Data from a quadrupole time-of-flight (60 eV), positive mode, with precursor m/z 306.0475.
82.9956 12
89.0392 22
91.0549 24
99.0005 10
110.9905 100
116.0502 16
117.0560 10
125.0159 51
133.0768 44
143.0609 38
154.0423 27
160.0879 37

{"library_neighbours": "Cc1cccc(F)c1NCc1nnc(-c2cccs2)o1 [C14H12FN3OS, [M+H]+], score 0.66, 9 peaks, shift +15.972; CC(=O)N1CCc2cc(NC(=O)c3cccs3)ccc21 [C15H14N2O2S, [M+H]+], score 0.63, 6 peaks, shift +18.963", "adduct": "[M+H]+", "neutral_mass": "305.0390", "formula": "C14H12ClN3OS", "fragments": "160.0879 C9H10N3+; 154.0423 C8H9ClN+; 125.0159 C7H6Cl+; 117.0560 C8H7N+; 116.0502 C8H6N+; 91.0549 C7H7+; 89.0392 C7H5+; 82.9956 C4H3S+", "smiles": "Cc1c(Cl)cccc1NCc1noc(-c2cccs2)n1"}
